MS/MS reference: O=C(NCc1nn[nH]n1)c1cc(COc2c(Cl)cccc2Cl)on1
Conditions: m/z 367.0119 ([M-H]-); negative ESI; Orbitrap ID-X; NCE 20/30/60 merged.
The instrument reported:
large | 124.0260 [C3H2N5O-]	160.9563 [C6H3Cl2O-]
medium | 41.9982 [CNO-]	206.0552 [C7H6N6O2-]	241.9776 [C10H6Cl2NO2-]
small | 178.0060 [C9H5ClNO-]	206.0007	367.0115 [C13H9Cl2N6O3-]
